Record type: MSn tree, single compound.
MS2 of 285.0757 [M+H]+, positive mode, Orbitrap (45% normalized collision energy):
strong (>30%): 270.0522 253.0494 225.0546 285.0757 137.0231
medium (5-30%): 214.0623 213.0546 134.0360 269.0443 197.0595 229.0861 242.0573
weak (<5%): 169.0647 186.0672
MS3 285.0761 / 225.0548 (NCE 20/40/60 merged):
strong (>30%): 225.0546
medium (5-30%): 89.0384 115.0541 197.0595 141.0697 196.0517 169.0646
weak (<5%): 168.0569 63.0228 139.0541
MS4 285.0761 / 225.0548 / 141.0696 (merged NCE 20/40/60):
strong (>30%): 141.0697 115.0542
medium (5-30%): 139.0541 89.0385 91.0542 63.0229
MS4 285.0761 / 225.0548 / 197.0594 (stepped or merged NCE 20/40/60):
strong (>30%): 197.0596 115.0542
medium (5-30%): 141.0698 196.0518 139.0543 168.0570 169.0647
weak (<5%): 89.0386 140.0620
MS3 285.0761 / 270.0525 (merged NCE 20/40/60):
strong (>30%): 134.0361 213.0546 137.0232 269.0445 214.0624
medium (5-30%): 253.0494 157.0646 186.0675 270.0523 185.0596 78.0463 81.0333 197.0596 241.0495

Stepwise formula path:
C16H13O5+, minus C2H4O2 gives C14H9O3+, minus CO gives C13H9O2+
C16H13O5+, minus CH3 gives C15H10O5+
From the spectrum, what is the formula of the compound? C16H12O5
Annotation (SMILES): COc1cc(-c2coc3cc(O)ccc3c2=O)ccc1O
Which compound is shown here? 3'-Methoxydaidzein
